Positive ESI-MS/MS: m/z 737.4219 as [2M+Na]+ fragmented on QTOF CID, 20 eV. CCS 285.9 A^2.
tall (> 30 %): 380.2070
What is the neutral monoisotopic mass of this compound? 357.2165. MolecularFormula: C19H27N5O2. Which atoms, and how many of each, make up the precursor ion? C38H54N10NaO4+.
